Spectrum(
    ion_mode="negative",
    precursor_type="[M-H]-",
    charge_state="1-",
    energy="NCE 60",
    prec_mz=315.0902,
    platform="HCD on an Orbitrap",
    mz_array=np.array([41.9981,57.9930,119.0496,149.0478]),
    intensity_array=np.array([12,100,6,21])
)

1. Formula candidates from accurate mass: C16H17N2O3P (-0.6 ppm), C17H17ClN2O2 (-1.2 ppm), C8H21N4O5PS (+1.4 ppm), C10H17ClN8S (-3.4 ppm), C12H20ClF3N2S (-4.1 ppm); 27 CHNOPSFCl formulas within 5 ppm
2. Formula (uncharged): C17H17ClN2O2
3. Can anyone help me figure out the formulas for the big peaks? 119.0496 C8H7O-, 57.9930 CNO2-, 41.9981 CNO-
4. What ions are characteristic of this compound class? 41.9981 = cyanate
5. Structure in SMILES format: O=C(NO)c1ccc(CN2CCCc3cc(Cl)ccc32)cc1
